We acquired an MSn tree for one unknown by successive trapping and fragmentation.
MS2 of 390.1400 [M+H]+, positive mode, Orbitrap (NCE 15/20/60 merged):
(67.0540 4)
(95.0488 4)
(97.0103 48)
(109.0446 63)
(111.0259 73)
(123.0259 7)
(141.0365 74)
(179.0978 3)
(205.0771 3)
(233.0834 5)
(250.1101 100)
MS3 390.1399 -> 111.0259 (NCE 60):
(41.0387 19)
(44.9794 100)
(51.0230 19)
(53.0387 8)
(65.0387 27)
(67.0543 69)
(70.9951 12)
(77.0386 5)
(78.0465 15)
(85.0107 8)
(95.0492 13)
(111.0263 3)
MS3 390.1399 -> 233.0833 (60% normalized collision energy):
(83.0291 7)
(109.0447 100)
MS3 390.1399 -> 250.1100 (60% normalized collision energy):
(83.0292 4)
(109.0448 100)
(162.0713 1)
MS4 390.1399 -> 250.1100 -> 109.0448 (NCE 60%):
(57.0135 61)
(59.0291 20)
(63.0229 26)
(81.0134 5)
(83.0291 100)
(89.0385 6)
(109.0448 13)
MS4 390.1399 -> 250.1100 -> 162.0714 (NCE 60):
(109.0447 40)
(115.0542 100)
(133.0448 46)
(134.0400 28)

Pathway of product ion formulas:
C18H21FN5O2S+ -(C12H14FN5O2)-> C6H7S+
C18H21FN5O2S+ -(C7H11NOS)-> C11H10FN4O+
C18H21FN5O2S+ -(C7H8OS)-> C11H13FN5O+ -(C4H7N5O)-> C7H6F+
formula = C18H20FN5O2S
smiles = Cc1c(NC(=O)NC(CCO)c2cccs2)nnn1Cc1ccccc1F
